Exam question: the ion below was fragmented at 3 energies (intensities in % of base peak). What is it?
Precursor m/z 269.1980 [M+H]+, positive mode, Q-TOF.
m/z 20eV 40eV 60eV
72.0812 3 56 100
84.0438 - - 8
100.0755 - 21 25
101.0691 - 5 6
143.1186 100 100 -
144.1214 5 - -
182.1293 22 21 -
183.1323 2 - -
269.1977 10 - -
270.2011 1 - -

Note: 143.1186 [C7H15N2O+] is the top peak at low CE, replaced by 72.0812 [C4H10N+] once the energy is high.
Formula	C13H24N4O2
Smiles	CC(C)NC(=O)CN(C)Cc1nnc(C(C)(C)C)o1
